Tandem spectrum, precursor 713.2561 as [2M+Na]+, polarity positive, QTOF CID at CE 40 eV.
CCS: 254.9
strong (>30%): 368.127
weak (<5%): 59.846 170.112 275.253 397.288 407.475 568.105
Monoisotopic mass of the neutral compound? 345.1325. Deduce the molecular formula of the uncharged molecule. C17H19N3O5.
